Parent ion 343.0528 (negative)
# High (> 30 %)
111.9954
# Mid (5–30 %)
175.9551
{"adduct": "[M-H]-", "formula": "C14H17ClN2O4S", "fragments": "111.9954 C5H3ClN-", "smiles": "O=C(O)C1CC2CCCCC2N1S(=O)(=O)c1cncc(Cl)c1", "instrument": "Bruker timsTOF Pro 2", "collision_energy": "60 eV", "ccs": "184.1"}
